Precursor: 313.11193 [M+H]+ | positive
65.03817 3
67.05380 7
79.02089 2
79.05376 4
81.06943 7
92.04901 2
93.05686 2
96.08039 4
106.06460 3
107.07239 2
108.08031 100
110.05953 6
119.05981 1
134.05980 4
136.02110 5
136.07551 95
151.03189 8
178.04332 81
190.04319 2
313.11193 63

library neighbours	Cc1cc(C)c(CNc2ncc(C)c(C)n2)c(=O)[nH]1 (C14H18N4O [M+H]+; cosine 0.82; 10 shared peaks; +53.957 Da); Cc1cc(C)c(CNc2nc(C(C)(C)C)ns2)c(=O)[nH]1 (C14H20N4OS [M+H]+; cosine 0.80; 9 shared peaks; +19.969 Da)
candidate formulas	C8H18ClFN8S (-0.4 ppm), C16H16N4OS (+0.5 ppm), C12H21FO6S (+1.2 ppm), C12H19ClF2N2O3 (-1.8 ppm), C13H17FN4O2S (-3.1 ppm); 24 CHNOPSFCl formulas within 5 ppm
formula	C16H16N4OS
fragments	178.04332 C8H8N3S+, 136.07551 C8H10NO+, 108.08031 C7H10N+
groups	amide, pyridine, thiazole
smiles	Cc1ccc(C)n1CC(=O)Nc1nc(-c2ccccn2)cs1
instrument	Orbitrap ID-X
collision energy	NCE 20/30/60 merged
